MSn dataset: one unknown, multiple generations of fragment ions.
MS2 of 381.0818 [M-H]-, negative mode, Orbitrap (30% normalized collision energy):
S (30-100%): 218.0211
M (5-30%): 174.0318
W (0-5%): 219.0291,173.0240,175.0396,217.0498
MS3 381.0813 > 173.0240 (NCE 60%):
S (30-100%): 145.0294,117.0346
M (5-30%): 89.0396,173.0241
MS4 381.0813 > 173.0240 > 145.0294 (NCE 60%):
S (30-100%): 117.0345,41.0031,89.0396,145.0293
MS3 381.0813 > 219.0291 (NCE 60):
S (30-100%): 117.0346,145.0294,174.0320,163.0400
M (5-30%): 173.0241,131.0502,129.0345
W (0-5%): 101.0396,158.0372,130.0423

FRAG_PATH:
C17H17O10- -(C7H12O7)-> C10H5O3- -(CO)-> C9H5O2-
C17H17O10- -(C6H10O5)-> C11H7O5-
1. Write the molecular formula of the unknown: C17H18O10
2. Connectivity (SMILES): O=C(O)c1cc(O)c2cccc(O)c2c1OC1OC(CO)C(O)C(O)C1O
